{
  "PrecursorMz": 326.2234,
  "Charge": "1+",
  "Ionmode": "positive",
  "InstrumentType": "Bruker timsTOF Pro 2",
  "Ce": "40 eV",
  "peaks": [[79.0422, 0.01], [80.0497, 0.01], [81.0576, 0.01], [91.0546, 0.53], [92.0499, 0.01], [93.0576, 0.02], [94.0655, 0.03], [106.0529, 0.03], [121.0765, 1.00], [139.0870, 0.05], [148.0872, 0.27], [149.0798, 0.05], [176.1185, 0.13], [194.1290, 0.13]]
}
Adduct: [M+H]+
Formula: C20H27N3O
Smiles: CCC(CN(CC)C(=O)c1cc(N(C)C)ccn1)c1ccccc1
